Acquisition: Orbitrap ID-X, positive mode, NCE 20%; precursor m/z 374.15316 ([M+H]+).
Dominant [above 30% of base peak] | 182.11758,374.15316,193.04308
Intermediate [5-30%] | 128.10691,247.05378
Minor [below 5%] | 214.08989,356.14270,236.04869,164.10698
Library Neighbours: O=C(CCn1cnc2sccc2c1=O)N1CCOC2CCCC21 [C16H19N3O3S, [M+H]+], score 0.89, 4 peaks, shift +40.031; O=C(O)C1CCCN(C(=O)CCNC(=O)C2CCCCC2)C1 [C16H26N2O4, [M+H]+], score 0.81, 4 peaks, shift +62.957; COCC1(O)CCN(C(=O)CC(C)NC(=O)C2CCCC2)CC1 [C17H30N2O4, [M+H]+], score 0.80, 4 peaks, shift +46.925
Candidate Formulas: C19H23N3O3S (-0.3 ppm), C18H25ClFNO4 (+0.7 ppm), C14H26F2NO6P (-1.9 ppm), C16H30ClF2NS2 (-4.7 ppm); 43 CHNOPSFCl formulas within 5 ppm
Formula: C19H23N3O3S
Groups: amide; alcohol; thioether; benzene ring; piperidine; pyrrolidine; pyrimidine
Smiles: O=C(CCSCc1nc(=O)c2ccccc2[nH]1)N1C2CCC1CC(O)C2
